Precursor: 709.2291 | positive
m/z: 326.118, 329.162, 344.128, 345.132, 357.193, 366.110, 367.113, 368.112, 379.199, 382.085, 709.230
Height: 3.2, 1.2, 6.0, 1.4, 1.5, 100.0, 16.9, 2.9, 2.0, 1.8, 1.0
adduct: [2M+Na]+
formula: C14H21N3O5S
instrument: Bruker timsTOF Pro 2
collision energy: 20/40/60 eV combined
ccs: 258.8
